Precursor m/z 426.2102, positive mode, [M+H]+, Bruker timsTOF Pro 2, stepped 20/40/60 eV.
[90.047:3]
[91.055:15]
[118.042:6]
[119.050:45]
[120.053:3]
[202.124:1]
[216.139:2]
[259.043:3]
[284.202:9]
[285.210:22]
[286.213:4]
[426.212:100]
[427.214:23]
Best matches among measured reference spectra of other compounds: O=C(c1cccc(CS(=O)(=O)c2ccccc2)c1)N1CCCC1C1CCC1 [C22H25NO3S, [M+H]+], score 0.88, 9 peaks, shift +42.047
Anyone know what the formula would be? C25H31NO3S
Can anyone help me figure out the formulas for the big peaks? 285.210 C19H27NO+, 284.202 C19H26NO+, 119.050 C8H7O+, 118.042 C8H6O+, 91.055 C7H7+
Which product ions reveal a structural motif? 91.055 = benzyl/tropylium
Give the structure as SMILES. O=C(c1cccc(CS(=O)(=O)c2ccccc2)c1)N1CCCC2(CCCCCC2)C1
Which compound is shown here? 2-{3-[(benzenesulfonyl)methyl]benzoyl}-2-azaspiro[5.6]dodecane
